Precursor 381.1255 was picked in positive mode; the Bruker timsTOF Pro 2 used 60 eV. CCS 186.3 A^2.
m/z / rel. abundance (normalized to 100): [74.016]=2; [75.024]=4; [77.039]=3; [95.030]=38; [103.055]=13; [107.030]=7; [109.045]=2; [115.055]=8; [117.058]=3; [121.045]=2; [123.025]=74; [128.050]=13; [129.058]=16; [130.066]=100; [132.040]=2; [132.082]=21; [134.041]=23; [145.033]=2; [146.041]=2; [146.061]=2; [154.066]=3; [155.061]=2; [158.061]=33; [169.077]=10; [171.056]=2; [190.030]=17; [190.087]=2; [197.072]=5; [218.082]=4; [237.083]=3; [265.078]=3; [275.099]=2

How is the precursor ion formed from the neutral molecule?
[M+H]+
Write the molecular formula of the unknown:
C21H17FN2O4
Compound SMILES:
COC(=O)C1CCN(C(=O)c2cc(-c3ccc(F)cc3)on2)c2ccccc21
